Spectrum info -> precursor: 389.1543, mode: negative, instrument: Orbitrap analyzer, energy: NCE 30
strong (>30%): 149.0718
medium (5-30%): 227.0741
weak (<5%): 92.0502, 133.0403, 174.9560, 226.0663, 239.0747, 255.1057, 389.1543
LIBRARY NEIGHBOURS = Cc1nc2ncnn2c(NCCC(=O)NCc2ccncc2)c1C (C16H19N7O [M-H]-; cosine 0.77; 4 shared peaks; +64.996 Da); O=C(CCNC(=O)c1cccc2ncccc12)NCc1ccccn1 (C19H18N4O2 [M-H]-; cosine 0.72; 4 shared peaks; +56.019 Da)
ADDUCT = [M-H]-
CANDIDATE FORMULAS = C10H22ClF3N10O (-0.7 ppm), C21H19FN6O (+2.9 ppm), C21H27FN2S2 (+4.1 ppm); 59 CHNOPSFCl formulas within 5 ppm
FORMULA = C21H19FN6O
PRECURSOR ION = C21H18FN6O-
FRAGMENTS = 239.0747 C13H8FN4-; 227.0741 C12H8FN4-; 149.0718 C8H9N2O-; 133.0403 C7H5N2O-; 92.0502 C6H6N-
SMILES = O=C(CCNc1c(-c2ccc(F)cc2)nc2cnccn12)NCc1ccccn1
NAME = 3-{[2-(4-FLUOROPHENYL)IMIDAZO[1,2-A]PYRAZIN-3-YL]AMINO}-N-[(PYRIDIN-2-YL)METHYL]PROPANAMIDE
